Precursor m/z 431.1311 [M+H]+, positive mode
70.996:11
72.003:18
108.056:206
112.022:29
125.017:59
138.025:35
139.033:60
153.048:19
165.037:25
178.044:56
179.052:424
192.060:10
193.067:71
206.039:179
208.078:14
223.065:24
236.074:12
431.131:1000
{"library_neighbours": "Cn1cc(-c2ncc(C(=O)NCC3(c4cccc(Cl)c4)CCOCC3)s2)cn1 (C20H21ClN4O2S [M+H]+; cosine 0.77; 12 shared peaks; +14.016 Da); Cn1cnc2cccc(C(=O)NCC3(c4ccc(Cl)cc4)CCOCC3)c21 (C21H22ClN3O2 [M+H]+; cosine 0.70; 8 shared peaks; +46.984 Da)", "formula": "C21H23ClN4O2S", "groups": "amide, benzene ring, pyrazole, thiazole, aryl chloride", "smiles": "Cc1nc(-c2cnn(C)c2)sc1C(=O)NCC1(c2cccc(Cl)c2)CCOCC1", "instrument": "Bruker timsTOF Pro 2", "collision_energy": "stepped 20/40/60 eV", "ccs": "205.8"}
